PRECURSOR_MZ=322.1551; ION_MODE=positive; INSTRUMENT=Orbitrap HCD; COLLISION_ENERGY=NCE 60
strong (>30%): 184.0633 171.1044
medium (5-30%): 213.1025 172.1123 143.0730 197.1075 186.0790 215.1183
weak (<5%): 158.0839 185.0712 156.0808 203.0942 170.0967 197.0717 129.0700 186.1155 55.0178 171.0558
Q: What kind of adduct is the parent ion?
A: [M+H]+
Q: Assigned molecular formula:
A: C19H19N3O2
Q: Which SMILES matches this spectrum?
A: CCCc1cc(C(=O)NN=Cc2ccc(C)o2)c2ccccc2n1
